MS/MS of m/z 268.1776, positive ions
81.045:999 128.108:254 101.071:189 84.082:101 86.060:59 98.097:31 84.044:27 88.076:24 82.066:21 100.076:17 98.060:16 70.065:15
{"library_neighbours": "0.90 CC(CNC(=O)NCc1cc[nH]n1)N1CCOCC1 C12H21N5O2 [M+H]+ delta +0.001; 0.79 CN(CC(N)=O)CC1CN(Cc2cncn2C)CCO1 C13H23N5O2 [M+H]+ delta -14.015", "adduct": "[M+H]+", "formula": "C12H21N5O2", "precursor_ion": "C12H22N5O2+", "groups": "tertiary amine, urea, morpholine, pyrazole", "smiles": "N(Cc1cc[nH]n1)C(=O)NC(C)CN1CCOCC1", "instrument": "Bruker timsTOF Pro 2", "collision_energy": "60 eV", "ccs": "160.5"}
